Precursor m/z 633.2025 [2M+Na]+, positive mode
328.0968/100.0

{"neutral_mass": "305.1063", "formula": "C16H16FNO4", "instrument": "Bruker timsTOF Pro 2", "collision_energy": "40 eV", "ccs": "232.4"}
